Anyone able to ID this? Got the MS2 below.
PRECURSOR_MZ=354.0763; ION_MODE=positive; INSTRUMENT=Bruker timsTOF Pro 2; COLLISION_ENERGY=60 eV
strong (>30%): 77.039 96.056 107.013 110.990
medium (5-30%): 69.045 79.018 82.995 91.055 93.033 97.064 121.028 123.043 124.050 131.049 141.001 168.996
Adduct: [M+H]+
Formula: C14H15N3O6S
Name: 4-(3,4-dihydro-2H-1,5-benzodioxepine-6-sulfonamido)-1-methyl-1H-pyrazole-5-carboxylic acid
Smiles: Cn1ncc(NS(=O)(=O)c2cccc3c2OCCCO3)c1C(=O)O
